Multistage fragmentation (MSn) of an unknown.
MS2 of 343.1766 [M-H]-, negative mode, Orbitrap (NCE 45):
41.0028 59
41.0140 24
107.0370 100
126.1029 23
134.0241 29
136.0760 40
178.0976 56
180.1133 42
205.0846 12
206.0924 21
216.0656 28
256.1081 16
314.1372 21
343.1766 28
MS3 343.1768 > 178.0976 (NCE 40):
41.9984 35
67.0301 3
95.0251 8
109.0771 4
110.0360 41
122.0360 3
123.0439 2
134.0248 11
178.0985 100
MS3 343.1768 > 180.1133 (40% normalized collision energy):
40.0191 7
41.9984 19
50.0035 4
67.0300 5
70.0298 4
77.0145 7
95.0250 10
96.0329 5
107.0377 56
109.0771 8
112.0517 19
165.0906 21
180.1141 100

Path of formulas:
C18H23N4O3- -(C9H11NO2)-> C9H12N3O-
C18H23N4O3- -(C9H9NO2)-> C9H14N3O-
Based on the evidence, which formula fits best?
C18H24N4O3
In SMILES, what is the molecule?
CCOc1ccc(NC(=O)C2CC(=O)NC(N3CCCCC3)=N2)cc1
